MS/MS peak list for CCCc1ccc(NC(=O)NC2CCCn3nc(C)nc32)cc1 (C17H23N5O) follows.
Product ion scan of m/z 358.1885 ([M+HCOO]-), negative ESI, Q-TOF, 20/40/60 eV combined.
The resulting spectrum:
BIG PEAKS (over 30%):
134.097 [C9H12N-] / 177.078 [C8H9N4O-] / 312.184 [C17H22N5O-]
MID-SIZE PEAKS (5 to 30%):
82.041 [C3H4N3-]
SMALL PEAKS (up to 5%):
149.082 [C7H9N4-]
